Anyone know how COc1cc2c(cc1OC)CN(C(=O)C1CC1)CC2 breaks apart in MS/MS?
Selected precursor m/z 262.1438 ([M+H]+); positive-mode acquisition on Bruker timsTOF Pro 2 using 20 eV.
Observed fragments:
x: 69.034; int: 7.8; label: C4H5O+ | x: 162.092; int: 2.7; label: C10H12NO+ | x: 165.091; int: 15.1; label: C10H13O2+ | x: 177.090; int: 2.8; label: C11H13O2+ | x: 192.102; int: 7.3; label: C11H14NO2+ | x: 194.118; int: 100.0; label: C11H16NO2+ | x: 220.097; int: 11.7; label: C12H14NO3+ | x: 262.144; int: 77.8; label: C15H20NO3+
